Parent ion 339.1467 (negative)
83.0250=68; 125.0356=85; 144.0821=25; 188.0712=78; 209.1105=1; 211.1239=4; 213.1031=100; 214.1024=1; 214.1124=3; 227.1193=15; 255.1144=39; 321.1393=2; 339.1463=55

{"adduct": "[M-H]-", "formula": "C18H20N4O3", "rdbe": "11", "smiles": "Cc1cc(C)c2cc(C(=O)N3CCOC(c4nnc(C)o4)C3)[nH]c2c1", "instrument": "Bruker timsTOF Pro 2", "collision_energy": "20 eV", "ccs": "182.9"}
